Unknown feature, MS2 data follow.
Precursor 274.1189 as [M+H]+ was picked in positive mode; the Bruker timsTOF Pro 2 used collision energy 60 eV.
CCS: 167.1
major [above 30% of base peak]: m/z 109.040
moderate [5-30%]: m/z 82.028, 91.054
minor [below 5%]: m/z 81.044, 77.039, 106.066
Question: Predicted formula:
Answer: C14H15N3O3
Question: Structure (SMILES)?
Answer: Cn1cc(C(=O)Nc2ccc(CCC(=O)O)cc2)cn1
